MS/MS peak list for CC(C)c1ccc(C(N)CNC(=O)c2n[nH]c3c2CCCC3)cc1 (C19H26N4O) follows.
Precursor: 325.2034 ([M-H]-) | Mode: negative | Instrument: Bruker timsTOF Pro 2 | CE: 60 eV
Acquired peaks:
    [66.036,2]
    [93.046,58]
    [117.046,6]
    [119.063,33]
    [121.077,100]
    [176.086,2]
